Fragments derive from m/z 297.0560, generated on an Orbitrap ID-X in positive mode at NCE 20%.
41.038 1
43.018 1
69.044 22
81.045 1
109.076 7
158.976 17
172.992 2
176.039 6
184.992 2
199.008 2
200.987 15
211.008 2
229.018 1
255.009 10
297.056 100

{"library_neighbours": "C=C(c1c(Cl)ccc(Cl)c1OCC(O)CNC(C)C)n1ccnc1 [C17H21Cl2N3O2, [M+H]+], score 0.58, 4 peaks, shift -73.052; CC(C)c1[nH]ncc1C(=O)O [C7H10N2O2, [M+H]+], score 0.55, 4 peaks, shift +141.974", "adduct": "[M+H]+", "neutral_mass": "296.0483", "formula": "C14H14Cl2N2O", "fragments": "255.009 C11H9Cl2N2O+, 200.987 C9H7Cl2O+, 158.976 C7H5Cl2+, 109.076 C6H9N2+, 69.044 C3H5N2+", "smiles": "C=CCOC(Cn1ccnc1)c1ccc(Cl)cc1Cl", "name": "Enilconazole"}
